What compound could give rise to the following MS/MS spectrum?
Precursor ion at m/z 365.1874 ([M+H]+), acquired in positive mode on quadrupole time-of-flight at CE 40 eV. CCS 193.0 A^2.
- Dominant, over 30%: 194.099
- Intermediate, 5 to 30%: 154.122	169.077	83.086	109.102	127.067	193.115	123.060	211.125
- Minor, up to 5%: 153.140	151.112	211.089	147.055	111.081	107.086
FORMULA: C19H25FN2O4
SMILES: CC(=O)Nc1ccc(F)c(NC(=O)C(C)(CC(=O)O)C2CCCCC2)c1
NAME: 3-cyclohexyl-3-[(5-acetamido-2-fluorophenyl)carbamoyl]-3-methylpropanoic acid
